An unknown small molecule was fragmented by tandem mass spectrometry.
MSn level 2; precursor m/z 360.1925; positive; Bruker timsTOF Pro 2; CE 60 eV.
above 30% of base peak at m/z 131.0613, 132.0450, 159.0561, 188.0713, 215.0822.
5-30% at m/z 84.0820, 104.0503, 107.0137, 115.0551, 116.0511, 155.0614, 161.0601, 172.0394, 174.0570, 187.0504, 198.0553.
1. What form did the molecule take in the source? [M+H]+
2. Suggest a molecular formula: C19H25N3O4
3. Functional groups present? alcohol, tertiary amine, benzene ring, piperidine, pyrazole
4. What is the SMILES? OCCOC1CCCN(Cc2c[nH]nc2-c2ccc3c(c2)OCCO3)C1
